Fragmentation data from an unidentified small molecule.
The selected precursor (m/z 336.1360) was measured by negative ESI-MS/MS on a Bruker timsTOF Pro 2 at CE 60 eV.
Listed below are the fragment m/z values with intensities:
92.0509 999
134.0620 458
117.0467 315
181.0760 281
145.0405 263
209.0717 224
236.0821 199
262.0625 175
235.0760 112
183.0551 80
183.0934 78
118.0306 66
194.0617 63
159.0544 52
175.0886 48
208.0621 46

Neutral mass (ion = [M-H]-): 336.1360 + 1.0073 = 337.1433 Da.
Candidate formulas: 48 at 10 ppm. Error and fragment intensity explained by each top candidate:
C12H19N9OS -0.2 ppm, 93%
C19H19N3O3 +1.9 ppm, 100%
C17H24NO4P -3.0 ppm, 95%
C13H20N7O2P +4.9 ppm, 99%
C12H16FN9O2 +6.5 ppm, 99%
Coverage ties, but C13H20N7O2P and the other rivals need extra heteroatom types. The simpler C19H19N3O3 is right (+1.9 ppm; RDBE 12).
Interpreting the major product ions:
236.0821 C14H10N3O-, loss of C5H8O2
209.0717 C13H9N2O-, loss of C6H9NO2
181.0760 C12H9N2-, loss of C7H9NO3
145.0405 C8H5N2O-, loss of C11H13NO2
134.0620 C8H8NO-, loss of C11H10N2O2
117.0467 C7H5N2-, loss of C12H13NO3
92.0509 C6H6N-, loss of C13H12N2O3
Suggested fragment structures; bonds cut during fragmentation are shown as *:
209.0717 *Nc1cccc(C(=O)Nc2ccccc2*)c1
134.0620 *c1cccc(NC(C)=O)c1
Annotation: CC(=O)Nc1cccc(C(=O)Nc2ccccc2C(=O)NC2CC2)c1, C19H19N3O3
